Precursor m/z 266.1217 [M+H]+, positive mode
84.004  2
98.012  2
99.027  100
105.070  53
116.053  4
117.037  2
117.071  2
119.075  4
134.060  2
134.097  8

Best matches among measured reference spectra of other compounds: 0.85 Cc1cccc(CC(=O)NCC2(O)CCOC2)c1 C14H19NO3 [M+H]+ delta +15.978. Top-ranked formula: C14H19NO2S. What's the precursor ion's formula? C14H20NO2S+. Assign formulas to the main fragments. 134.097 C9H12N+, 119.075 C5H13NS+, 116.053 C5H10NS+, 105.070 C8H9+, 99.027 C5H7S+. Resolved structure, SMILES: Cc1ccc(CC(=O)NCC2(O)CCSC2)cc1. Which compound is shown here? N-[(3-hydroxythiolan-3-yl)methyl]-2-(4-methylphenyl)acetamide. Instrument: Bruker timsTOF Pro 2. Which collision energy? 40 eV. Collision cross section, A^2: 162.7.
